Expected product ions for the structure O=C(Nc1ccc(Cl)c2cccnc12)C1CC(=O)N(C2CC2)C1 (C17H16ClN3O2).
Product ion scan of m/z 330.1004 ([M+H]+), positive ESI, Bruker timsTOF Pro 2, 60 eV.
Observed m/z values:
Big peaks (30-100%) at m/z 144.0686 [C9H8N2+] / 162.0109 [C9H5ClN+] / 179.0373 [C9H8ClN2+] / 215.0376 [C12H8ClN2+].
Mid-size peaks (5-30%) at m/z 70.0658 [C4H8N+] / 96.0812 [C6H10N+] / 117.0576 / 126.0339 [C9H4N+] / 127.0416 [C9H5N+] / 128.0495 [C9H6N+] / 178.0300 [C12H4NO+] / 180.0684 [C12H8N2+] / 181.0752 [C12H9N2+] / 189.0217 [C10H6ClN2+] / 191.0357 [C10H8ClN2+] / 205.0162 [C10H6ClN2O+] / 214.0297 / 227.0380 [C13H8ClN2+].
